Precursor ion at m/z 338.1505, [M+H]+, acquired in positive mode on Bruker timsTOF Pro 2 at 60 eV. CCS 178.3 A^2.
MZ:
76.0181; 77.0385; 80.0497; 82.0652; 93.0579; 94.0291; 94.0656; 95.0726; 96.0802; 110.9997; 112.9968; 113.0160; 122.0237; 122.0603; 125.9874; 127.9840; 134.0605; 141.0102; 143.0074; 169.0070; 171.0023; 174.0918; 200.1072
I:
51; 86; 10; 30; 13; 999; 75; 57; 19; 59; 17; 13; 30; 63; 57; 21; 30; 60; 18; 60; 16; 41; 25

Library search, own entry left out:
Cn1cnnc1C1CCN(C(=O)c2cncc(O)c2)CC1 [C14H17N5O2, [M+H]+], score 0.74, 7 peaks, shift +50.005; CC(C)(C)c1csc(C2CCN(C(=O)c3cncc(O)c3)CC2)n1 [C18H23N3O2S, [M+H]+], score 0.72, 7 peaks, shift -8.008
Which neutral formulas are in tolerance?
C12H19N9OS (-0.3 ppm), C16H20FN3O4 (-1.7 ppm), C19H19N3O3 (+1.7 ppm), C9H17F2N9O3 (+2.9 ppm); 48 CHNOPSFCl formulas within 10 ppm
Formula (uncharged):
C19H19N3O3
Major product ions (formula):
95.0726 C6H9N+; 94.0656 C6H8N+; 94.0291 C5H4NO+; 77.0385 C6H5+; 76.0181 C5H2N+
Proposed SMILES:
Cc1cccc2nc(C3CCN(C(=O)c4ccc(O)cn4)CC3)oc12
Name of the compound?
6-[4-(7-methyl-1,3-benzoxazol-2-yl)piperidine-1-carbonyl]pyridin-3-ol
